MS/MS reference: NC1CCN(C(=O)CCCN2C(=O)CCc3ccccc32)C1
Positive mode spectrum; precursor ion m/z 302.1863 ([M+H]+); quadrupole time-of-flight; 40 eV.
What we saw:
>30%: m/z 132.081 [C9H10N+]	155.118 [C8H15N2O+]	160.076 [C10H10NO+]	170.097 [C12H12N+]	188.108 [C12H14NO+]	216.102 [C13H14NO2+]
5-30%: m/z 70.065 [C4H8N+]	87.092 [C4H11N2+]	109.076 [C6H9N2+]	127.087 [C6H11N2O+]	130.066 [C9H8N+]	148.076 [C9H10NO+]	171.103 [C12H13N+]	172.111 [C12H14N+]	174.092 [C11H12NO+]	198.092 [C13H12NO+]
Ion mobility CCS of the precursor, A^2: 172.1
